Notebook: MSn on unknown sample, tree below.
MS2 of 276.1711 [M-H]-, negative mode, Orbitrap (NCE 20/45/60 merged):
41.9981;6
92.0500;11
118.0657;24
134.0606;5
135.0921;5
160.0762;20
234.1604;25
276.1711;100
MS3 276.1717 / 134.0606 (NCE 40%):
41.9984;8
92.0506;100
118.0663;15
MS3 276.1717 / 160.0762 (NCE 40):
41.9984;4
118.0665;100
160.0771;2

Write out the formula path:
C15H22N3O2-, minus C7H14N2O gives C8H8NO-
C15H22N3O2-, minus C5H12N2O gives C10H10NO-
Write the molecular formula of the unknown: C15H23N3O2. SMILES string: c1(NC(C)=O)cccc(C(C)NC(=O)CCCNC)c1.
